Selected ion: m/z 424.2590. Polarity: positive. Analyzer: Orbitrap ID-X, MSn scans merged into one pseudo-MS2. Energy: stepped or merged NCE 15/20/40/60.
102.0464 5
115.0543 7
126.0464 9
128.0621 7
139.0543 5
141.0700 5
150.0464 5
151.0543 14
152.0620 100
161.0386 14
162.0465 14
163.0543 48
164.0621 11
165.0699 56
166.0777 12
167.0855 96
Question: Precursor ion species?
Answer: [M+H]+
Question: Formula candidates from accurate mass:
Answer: C13H33F4N9S (+0.3 ppm), C25H33N3O3 (-1.1 ppm), C20H42ClN3S2 (+2.0 ppm), C20H36F3N3OS (-3.3 ppm), C22H40ClF2NS (-4.9 ppm); 28 CHNOPSFCl formulas within 5 ppm
Question: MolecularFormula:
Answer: C25H33N3O3
Question: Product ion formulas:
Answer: 167.0855 C13H11+; 166.0777 C13H10+; 165.0699 C13H9+; 164.0621 C13H8+; 163.0543 C13H7+; 162.0465 C13H6+; 161.0386 C13H5+; 126.0464 C10H6+
Question: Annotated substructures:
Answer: ester, methoxy, tertiary amine, urea, benzene ring, piperazine
Question: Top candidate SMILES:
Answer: CCC(C)C(NC(=O)N1CCN(C(c2ccccc2)c2ccccc2)CC1)C(=O)OC
